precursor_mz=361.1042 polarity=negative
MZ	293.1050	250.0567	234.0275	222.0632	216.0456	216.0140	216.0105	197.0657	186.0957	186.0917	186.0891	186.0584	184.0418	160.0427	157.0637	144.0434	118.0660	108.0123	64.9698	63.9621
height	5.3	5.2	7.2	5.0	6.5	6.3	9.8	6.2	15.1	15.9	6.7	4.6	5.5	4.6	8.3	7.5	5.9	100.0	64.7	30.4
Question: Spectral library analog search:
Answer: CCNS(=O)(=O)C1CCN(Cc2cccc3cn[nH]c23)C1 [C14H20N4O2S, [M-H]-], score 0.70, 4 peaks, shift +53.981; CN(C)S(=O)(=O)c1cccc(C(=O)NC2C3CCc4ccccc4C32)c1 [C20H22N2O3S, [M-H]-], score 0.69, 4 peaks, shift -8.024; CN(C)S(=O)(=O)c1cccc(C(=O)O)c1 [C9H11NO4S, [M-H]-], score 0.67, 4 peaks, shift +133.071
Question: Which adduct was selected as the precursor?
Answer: [M-H]-
Question: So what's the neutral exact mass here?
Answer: 362.1112
Question: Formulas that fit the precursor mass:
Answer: C15H20F2N2O4S (+0.8 ppm), C16H21F2O5P (+5.5 ppm), C23H19FOS (-7.1 ppm); 115 CHNOPSFCl formulas within 10 ppm
Question: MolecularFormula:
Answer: C15H20F2N2O4S
Question: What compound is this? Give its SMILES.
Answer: Cc1ccc(S(=O)(=O)NCC)cc1C(=O)N1CCC(OC(F)F)C1
Question: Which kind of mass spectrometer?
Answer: Bruker timsTOF Pro 2
Question: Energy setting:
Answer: 60 eV
Question: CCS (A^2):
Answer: 184.6
